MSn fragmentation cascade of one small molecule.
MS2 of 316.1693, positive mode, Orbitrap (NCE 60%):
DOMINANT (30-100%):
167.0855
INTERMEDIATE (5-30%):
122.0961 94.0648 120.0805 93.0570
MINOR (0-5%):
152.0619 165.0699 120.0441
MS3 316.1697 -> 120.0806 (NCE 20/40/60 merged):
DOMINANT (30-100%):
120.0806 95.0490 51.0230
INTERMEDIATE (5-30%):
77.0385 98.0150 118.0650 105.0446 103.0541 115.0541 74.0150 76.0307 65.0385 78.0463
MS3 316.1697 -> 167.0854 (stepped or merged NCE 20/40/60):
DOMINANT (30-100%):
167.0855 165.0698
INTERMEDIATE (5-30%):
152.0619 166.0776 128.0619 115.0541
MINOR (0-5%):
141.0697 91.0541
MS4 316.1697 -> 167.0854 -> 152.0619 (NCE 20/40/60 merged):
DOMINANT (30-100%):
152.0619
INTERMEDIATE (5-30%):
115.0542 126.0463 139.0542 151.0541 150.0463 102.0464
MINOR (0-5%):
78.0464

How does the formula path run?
C22H22NO+ -(C14H12O)-> C8H10N+
C22H22NO+ -(C9H11NO)-> C13H11+ -(CH3)-> C12H8+
Q: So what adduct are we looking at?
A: [M+H]+
Q: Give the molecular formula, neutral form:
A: C22H21NO
Q: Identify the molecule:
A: 2-[1,1'-biphenyl]-4-yl-N-ethyl-N-phenylacetamide
Q: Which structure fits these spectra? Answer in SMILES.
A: CCN(C(=O)Cc1ccc(-c2ccccc2)cc1)c1ccccc1
